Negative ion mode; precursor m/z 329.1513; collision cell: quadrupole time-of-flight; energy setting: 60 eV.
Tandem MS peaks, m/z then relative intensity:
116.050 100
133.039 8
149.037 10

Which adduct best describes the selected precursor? [M-H]-. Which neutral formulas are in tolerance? C12H28Cl2N4O2 (-1.1 ppm), C18H22N2O4 (+1.9 ppm), C14H28ClFO5 (-7.1 ppm), C13H20F2N6O2 (-9.1 ppm); 47 CHNOPSFCl formulas within 10 ppm. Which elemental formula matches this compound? C18H22N2O4. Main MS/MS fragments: 149.037 C7H5N2O2-, 133.039 C7H5N2O-, 116.050 C8H6N-. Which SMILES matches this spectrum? CCC(C)c1cc(C(=O)NC(Cc2ccccc2)C(=O)OC)on1.
